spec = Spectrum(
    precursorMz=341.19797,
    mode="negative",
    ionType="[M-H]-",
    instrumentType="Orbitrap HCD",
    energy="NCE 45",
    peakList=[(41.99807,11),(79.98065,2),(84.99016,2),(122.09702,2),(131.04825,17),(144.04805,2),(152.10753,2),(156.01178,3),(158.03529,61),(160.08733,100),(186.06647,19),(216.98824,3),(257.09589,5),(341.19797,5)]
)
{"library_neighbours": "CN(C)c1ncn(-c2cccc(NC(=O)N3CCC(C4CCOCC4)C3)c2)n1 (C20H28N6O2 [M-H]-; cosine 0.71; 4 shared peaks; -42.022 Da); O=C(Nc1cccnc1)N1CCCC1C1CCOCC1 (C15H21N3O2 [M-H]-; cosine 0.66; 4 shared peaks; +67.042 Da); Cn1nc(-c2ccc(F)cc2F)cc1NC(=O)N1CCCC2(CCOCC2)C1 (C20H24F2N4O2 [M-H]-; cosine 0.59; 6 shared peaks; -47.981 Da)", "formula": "C19H26N4O2", "fragments": "186.06647 C10H8N3O-; 160.08733 C9H10N3-; 158.03529 C8H4N3O-", "diagnostic_ions": "41.99807 = cyanate", "groups": "urea; benzene ring; pyrrolidine; pyrazole", "smiles": "CCn1ncc2ccc(NC(=O)N3CCCC3C3CCOCC3)cc21"}
